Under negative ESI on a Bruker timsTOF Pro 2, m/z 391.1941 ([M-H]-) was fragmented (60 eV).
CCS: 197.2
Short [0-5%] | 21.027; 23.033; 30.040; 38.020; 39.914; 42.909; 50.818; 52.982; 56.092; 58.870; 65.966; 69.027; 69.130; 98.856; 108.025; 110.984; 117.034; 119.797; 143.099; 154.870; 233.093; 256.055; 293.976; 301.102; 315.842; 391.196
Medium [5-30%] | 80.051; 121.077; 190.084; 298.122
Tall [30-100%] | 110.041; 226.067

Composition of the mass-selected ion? C23H24FN4O-. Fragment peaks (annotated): 226.067 C14H9FNO-; 121.077 C7H9N2-; 117.034 C8H5O-; 110.041 C6H5FN-; 108.025 C6H3FN-. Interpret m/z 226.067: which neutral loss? C9H15N3. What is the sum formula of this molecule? C23H25FN4O. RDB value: 13. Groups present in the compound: amide; tertiary amine; benzene ring; pyrrolidine; pyrazole; aryl fluoride. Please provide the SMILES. Cn1cc(CC2CCN(C(C(=O)Nc3ccc(F)cc3)c3ccccc3)C2)cn1.
